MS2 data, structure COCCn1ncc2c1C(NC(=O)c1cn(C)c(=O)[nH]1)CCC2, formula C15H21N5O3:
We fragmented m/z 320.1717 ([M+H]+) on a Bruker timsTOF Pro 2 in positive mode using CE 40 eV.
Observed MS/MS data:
above 30% of base peak | 147.092 [C9H11N2+], 149.108 [C9H13N2+], 179.119 [C10H15N2O+]
5-30% | 94.066, 107.061 [C6H7N2+], 120.081 [C8H10N+], 121.077 [C7H9N2+], 125.035 [C5H5N2O2+], 135.092 [C8H11N2+]
below 5% | 79.055, 80.050 [C5H6N+], 106.065 [C7H8N+], 130.065 [C9H8N+], 132.069 [C8H8N2+], 164.095
